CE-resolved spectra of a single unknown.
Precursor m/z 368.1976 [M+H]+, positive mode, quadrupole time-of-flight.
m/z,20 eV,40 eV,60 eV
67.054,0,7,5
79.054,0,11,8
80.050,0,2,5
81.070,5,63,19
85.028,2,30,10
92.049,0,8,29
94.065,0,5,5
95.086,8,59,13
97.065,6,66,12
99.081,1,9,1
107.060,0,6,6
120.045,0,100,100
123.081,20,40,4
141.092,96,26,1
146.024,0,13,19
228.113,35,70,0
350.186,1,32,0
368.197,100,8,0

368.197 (C21H26N3O3+) is most intense at low collision energy but is overtaken by 120.045 (C7H6NO+) at high collision energy.
- Fragment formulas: 350.186 C21H24N3O2+, 228.113 C13H14N3O+, 146.024 C8H4NO2+, 141.092 C8H13O2+, 123.081 C8H11O+, 120.045 C7H6NO+, 97.065 C6H9O+, 95.086 C7H11+
- Identify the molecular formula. C21H25N3O3
- Structure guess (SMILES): O=C(CCC1CCCCO1)Nc1ccc(C(=O)NCc2ccncc2)cc1
- Name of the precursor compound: 4-[3-(oxan-2-yl)propanamido]-N-[(pyridin-4-yl)methyl]benzamide
